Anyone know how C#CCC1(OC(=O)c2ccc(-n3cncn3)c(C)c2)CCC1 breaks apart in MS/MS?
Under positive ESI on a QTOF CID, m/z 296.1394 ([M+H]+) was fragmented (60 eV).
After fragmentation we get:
S (above 30% of base peak) | 77.039 [C6H5+] 107.050 [C7H7O+] 204.077 [C10H10N3O2+] 79.055 [C6H7+]
M (5-30%) | 91.055 [C7H7+] 131.061 135.045 [C8H7O2+] 89.039 [C7H5+] 133.077 118.053 116.050 106.066
